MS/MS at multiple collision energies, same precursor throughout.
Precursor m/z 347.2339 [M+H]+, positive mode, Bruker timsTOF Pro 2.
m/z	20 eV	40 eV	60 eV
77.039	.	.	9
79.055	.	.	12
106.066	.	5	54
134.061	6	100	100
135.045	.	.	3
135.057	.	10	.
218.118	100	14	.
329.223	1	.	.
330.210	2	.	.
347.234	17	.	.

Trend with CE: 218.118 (C13H16NO2+) dominant early, 134.061 (C8H8NO+) dominant late.
formula	C20H30N2O3
smiles	Cc1cc(C(=O)NCC(CO)C2CCC2)ccc1NC(=O)CC(C)C
